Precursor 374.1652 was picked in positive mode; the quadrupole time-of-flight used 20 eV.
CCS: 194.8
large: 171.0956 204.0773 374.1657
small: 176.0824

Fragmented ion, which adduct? [M+H]+
Give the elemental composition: C18H23N5O2S
Assign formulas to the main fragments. 204.0773 C10H10N3O2+; 171.0956 C8H15N2S+
Functional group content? amide, pyrazole, thiazole, pyrimidine
Top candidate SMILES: CCC(C)c1csc(N(C)C(=O)Cc2c(C)nc3cc(=O)[nH]n3c2C)n1
